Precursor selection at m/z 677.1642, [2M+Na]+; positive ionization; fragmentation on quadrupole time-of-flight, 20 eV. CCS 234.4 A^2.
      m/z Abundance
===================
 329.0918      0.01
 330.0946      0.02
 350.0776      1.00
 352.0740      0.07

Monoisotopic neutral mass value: 327.0874. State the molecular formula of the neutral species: C15H18ClNO5.
